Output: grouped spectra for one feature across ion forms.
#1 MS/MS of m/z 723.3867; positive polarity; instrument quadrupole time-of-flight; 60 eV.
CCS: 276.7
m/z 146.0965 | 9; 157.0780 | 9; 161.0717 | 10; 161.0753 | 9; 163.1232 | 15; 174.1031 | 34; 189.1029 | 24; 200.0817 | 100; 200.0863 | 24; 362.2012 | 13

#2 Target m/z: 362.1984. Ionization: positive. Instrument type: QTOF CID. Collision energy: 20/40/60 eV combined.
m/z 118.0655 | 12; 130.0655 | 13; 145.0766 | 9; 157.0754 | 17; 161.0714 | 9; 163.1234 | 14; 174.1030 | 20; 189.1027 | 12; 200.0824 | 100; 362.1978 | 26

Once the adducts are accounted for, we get 361.1897 from 723.3867 as [2M+H]+, 361.1911 from 362.1984 as [M+H]+.
- Write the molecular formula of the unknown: C21H23N5O
- What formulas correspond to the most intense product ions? from the [M+H]+ precursor, 200.0824 C11H10N3O+, 174.1030 C10H12N3+, 163.1234 C10H15N2+, 157.0754 C10H9N2+, 130.0655 C9H8N+
- Exam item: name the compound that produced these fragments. N-(5-methyl-1-phenyl-1H-pyrazol-4-yl)-3-(phenylamino)pyrrolidine-1-carboxamide
- Identify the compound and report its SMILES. Cc1c(NC(=O)N2CCC(Nc3ccccc3)C2)cnn1-c1ccccc1
